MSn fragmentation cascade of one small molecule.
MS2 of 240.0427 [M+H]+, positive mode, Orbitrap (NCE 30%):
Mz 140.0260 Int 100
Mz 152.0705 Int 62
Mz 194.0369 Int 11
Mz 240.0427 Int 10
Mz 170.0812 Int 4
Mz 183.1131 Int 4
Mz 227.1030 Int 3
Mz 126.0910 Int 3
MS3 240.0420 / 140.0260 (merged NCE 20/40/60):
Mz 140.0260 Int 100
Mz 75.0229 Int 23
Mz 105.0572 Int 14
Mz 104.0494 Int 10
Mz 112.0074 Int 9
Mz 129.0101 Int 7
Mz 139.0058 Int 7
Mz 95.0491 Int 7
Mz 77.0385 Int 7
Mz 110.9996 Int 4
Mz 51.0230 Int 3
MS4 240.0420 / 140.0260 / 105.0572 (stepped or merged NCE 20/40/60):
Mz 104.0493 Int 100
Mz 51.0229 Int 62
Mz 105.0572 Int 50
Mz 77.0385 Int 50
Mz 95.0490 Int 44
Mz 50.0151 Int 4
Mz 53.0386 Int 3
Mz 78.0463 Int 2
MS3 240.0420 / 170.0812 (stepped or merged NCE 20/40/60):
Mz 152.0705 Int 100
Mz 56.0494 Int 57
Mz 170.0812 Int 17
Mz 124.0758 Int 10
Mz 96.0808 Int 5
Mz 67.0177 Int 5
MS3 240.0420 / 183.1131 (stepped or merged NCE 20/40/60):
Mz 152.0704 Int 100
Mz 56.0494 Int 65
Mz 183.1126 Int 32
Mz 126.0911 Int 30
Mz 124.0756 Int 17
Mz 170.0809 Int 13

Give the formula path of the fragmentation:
C11H11ClNO3+, minus C4H4O3 gives C7H7ClN+, minus Cl gives C7H7N+
Q: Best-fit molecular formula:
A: C11H10ClNO3
Q: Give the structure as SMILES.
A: O=C(O)C1CC(=O)N(c2ccc(Cl)cc2)C1
